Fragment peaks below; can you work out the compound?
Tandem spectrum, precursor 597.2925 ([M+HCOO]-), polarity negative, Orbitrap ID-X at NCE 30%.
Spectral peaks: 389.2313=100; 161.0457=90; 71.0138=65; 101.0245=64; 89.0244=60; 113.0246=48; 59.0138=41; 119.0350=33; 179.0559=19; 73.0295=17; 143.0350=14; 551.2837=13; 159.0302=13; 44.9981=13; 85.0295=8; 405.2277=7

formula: C29H44O10
smiles: CC12CCC(OC3OC(CO)C(O)C(O)C3O)CC1(O)CCC1C2CCC2(C)C(C3=CC(=O)OC3)CCC12O
